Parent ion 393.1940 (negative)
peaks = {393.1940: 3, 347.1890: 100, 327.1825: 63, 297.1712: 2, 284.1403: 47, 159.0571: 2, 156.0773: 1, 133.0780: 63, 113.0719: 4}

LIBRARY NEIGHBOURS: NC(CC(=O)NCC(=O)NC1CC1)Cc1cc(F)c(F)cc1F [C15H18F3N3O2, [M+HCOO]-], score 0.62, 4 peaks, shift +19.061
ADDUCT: [M+HCOO]-
CANDIDATE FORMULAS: C18H25FN4O2 (-1.0 ppm), C13H26ClFN8 (+1.4 ppm), C18H28N4OS (-7.4 ppm); 33 CHNOPSFCl formulas within 10 ppm
FORMULA: C18H25FN4O2
FRAGMENTS: 347.1890 C18H24FN4O2-, 327.1825 C18H23N4O2-, 284.1403 C16H18N3O2-, 133.0780 C5H10FN2O-, 113.0719 C5H9N2O-
NEUTRAL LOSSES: CH2O2 (formic acid from the adduct) to 347.1890
SMILES: Cc1ccc2c(CCNC(=O)NC(C)C(=O)NCCF)cn(C)c2c1
INSTRUMENT: Bruker timsTOF Pro 2
COLLISION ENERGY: 20 eV
CCS: 195.6
